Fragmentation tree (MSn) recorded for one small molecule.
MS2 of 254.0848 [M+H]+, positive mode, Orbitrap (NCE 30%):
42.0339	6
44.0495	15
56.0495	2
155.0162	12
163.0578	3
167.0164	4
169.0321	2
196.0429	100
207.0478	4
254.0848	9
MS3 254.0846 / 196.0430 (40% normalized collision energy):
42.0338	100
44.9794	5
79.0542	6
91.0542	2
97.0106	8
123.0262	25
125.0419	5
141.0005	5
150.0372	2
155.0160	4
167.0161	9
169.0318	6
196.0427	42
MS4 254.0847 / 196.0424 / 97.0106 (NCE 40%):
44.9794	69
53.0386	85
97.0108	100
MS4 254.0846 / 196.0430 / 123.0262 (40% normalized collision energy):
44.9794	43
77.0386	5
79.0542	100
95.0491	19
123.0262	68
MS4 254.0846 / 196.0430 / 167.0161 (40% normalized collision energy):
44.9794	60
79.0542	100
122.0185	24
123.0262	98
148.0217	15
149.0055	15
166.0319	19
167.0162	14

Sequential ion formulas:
C12H16NO3S+, minus C3H6O gives C9H10NO2S+, minus C4H5NO2 gives C5H5S+
C12H16NO3S+, minus C3H6O gives C9H10NO2S+, minus C2H3NO2 gives C7H7S+
C12H16NO3S+, minus C3H6O gives C9H10NO2S+, minus CH3N gives C8H7O2S+
- Molecular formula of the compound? C12H15NO3S
- Please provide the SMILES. O=C(O)c1cc2c(s1)C1(CCNCC1)OCC2
- Proper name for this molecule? 4',5'-dihydrospiro[piperidine-4,7'-thieno[2,3-c]pyran]-2'-carboxylic acid
